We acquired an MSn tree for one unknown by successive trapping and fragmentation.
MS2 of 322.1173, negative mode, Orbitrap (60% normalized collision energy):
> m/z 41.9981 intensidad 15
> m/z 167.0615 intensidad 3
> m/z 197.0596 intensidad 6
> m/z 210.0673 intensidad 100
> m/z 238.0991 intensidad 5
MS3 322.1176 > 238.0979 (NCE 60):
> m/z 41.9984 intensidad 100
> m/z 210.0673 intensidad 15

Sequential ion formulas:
C16H15F3N3O- -(C2H3F3)-> C14H12N3O-
1. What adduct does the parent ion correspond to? [M-H]-
2. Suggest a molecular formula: C16H16F3N3O
3. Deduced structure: O=C(CC(F)(F)F)Nc1cccc(-c2cn3c(n2)CCCC3)c1
4. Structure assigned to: 3,3,3-trifluoro-N-(3-{5H,6H,7H,8H-imidazo[1,2-a]pyridin-2-yl}phenyl)propanamide
